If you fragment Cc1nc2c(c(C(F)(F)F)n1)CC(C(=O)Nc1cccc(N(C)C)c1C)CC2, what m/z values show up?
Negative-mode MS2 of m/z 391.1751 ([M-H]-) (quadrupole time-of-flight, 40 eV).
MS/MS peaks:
195.0744=1000 C10H9F2N2-, 149.1082=245 C9H13N2-, 175.0698=120, 215.0817=93 C10H10F3N2-, 167.0431=65 C8H5F2N2-, 193.0589=64, 391.1703=50, 273.1240=38, 213.0655=32 C10H8F3N2-, 155.0543=32, 175.0656=32, 155.0622=30, 214.0682=28, 278.1194=28, 353.1598=22
